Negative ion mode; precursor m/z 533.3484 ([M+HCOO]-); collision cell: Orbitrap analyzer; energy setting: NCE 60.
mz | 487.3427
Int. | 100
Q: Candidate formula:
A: C30H48O5
Q: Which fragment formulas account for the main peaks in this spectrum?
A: 487.3427 C30H47O5-
Q: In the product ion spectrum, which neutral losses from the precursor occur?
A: CH2O2 (formic acid from the adduct) to 487.3427
Q: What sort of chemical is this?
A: Lipids and lipid-like molecules / Prenol lipids
Q: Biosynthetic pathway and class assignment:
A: Terpenoids / Triterpenoids
Q: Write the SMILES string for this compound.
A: CC1C23CCC4C(C)(CCC5(C)C6CC(C)(C(=O)O)CCC6(C)CCC45C)C2CC(O)C1(O)OC3
Q: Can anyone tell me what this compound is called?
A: Orthosphenic acid
Q: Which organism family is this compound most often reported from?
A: Celastraceae
